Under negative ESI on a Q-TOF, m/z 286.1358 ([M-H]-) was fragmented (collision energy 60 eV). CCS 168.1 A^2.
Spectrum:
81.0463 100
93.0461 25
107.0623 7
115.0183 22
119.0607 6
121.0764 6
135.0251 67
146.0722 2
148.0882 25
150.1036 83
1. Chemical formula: C16H18FN3O
2. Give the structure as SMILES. O=C(Cc1cccc(F)c1)N1CCCC(c2ccn[nH]2)C1
